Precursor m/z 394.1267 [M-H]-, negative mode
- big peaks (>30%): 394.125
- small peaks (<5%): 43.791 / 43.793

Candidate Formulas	C11H27Cl2N5O6 (+0.3 ppm), C18H25N3O3S2 (+0.6 ppm), C11H23ClN9O3P (-2.6 ppm), C26H18FNO2 (+4.6 ppm); 70 CHNOPSFCl formulas within 5 ppm
Formula	C18H25N3O3S2
Instrument	Orbitrap ID-X
Collision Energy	NCE 20
